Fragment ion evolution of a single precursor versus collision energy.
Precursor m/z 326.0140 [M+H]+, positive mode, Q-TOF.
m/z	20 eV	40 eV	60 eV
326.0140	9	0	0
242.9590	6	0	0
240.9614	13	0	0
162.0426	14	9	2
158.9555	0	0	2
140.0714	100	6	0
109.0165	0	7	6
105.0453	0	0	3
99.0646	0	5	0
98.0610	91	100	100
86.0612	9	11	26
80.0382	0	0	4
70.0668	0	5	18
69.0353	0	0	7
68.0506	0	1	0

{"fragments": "240.9614 C8H6BrN2O2+; 162.0426 C8H6N2O2+; 98.0610 C5H8NO+; 86.0612 C4H8NO+; 70.0668 C4H8N+", "formula": "C12H12BrN3O3", "name": "1-{2-[3-(5-bromofuran-2-yl)-1,2,4-oxadiazol-5-yl]ethyl}pyrrolidin-2-one", "smiles": "O=C1CCCN1CCc1nc(-c2ccc(Br)o2)no1"}
